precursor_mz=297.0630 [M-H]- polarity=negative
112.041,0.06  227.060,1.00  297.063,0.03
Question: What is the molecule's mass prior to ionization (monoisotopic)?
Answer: 298.0696
Question: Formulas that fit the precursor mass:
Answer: C11H14ClF3N2O2 (+2.3 ppm), C10H17F2N2O2PS (-4.6 ppm), C9H10F4N4O3 (+4.6 ppm), C12H7FN8O (-8.1 ppm); 50 CHNOPSFCl formulas within 10 ppm
Question: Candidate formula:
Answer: C11H14ClF3N2O2
Question: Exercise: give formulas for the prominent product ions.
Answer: 227.060 C10H12ClN2O2-, 112.041 C5H6NO2-
Question: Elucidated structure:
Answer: C(=O)(NC(CC)C(O)C(F)(F)F)c1cc(Cl)cn1C
Question: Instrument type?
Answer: Bruker timsTOF Pro 2
Question: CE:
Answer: 20 eV
Question: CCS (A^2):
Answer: 159.4
